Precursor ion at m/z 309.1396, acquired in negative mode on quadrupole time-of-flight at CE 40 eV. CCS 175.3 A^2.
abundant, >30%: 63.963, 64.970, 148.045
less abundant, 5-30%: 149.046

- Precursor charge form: [M-H]-
- Best-fit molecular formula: C14H22N4O2S
- The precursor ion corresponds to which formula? C14H21N4O2S-
- Substructures: sulfonamide; piperidine
- SMILES: O=S(=O)(NC1CCCC1)C1CCCN(c2cnccn2)C1
